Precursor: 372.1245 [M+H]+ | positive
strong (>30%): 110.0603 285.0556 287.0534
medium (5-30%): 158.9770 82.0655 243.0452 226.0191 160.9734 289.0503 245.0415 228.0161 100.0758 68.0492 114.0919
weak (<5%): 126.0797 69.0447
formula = C17H23Cl2N3O2
precursor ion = C17H24Cl2N3O2+
fragments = 285.0556 C13H15Cl2N2O+; 158.9770 C7H5Cl2+; 110.0603 C6H8NO+
groups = lactam, secondary amine, tertiary amine, benzene ring, morpholine, aryl chloride
smiles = C1(=O)CC(NCc2cccc(Cl)c2Cl)CN1CCN1CCOCC1
instrument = Bruker timsTOF Pro 2
collision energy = 40 eV
ccs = 179.5
